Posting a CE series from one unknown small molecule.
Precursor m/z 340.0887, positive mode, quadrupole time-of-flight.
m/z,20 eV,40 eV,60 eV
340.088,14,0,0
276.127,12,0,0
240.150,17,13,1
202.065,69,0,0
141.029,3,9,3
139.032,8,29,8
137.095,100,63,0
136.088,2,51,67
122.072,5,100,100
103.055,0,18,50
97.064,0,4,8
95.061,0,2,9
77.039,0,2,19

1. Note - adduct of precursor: [M+H]+
2. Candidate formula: C15H18ClN3O2S
3. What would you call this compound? 3-{[1-(2-chlorophenyl)ethanesulfonyl]methyl}-4-cyclopropyl-5-methyl-4H-1,2,4-triazole
4. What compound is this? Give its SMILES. Cc1nnc(CS(=O)(=O)C(C)c2ccccc2Cl)n1C1CC1
